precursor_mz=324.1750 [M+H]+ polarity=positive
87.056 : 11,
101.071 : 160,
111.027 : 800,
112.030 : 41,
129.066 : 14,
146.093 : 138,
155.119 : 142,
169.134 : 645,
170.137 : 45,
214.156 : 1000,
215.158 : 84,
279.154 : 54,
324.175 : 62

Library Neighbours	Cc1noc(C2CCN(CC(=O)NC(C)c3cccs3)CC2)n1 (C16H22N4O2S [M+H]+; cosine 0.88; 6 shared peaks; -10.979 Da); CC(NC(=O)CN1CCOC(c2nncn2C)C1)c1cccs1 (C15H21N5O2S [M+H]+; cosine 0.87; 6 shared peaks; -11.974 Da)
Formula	C16H25N3O2S
Fragments	279.154 C15H23N2OS+, 214.156 C10H20N3O2+, 169.134 C9H17N2O+, 155.119 C8H15N2O+, 146.093 C5H12N3O2+, 111.027 C6H7S+, 101.071 C4H9N2O+
Smiles	CC(c1cccs1)N(C)C(=O)CN(CC(N)=O)C1CCCC1
Name	2-[(carbamoylmethyl)(cyclopentyl)amino]-N-methyl-N-[1-(thiophen-2-yl)ethyl]acetamide
Instrument	Bruker timsTOF Pro 2
Collision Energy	20 eV
